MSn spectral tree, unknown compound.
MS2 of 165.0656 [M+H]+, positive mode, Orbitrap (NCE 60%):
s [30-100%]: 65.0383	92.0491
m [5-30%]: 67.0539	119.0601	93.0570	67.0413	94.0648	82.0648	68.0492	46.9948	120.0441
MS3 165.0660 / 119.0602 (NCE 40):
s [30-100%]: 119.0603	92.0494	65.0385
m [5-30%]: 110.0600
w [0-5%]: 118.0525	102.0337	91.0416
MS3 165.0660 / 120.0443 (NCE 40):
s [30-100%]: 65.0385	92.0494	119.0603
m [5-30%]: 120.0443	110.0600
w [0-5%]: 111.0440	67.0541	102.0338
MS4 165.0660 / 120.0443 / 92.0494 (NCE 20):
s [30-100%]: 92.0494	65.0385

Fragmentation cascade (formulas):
C8H9N2O2+, minus CH2O2 gives C7H7N2+
C8H9N2O2+, minus CH3NO gives C7H6NO+, minus CO gives C6H6N+
Q: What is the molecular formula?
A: C8H8N2O2
Q: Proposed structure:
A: O=C(O)c1cncnc1C1CC1
